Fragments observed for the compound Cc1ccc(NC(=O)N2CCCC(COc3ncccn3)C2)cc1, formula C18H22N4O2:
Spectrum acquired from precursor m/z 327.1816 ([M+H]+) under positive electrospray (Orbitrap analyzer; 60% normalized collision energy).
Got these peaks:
44.049 (rel. int. 1.00) "C2H6N+"
69.069 (rel. int. 0.14) "C5H9+"
79.054 (rel. int. 0.05) "C6H7+"
81.069 (rel. int. 0.09) "C6H9+"
97.039 (rel. int. 0.06) "C4H5N2O+"
98.096 (rel. int. 0.33) "C6H12N+"
109.039 (rel. int. 0.04) "C5H5N2O+"
146.060 (rel. int. 0.07) "C9H8NO+"
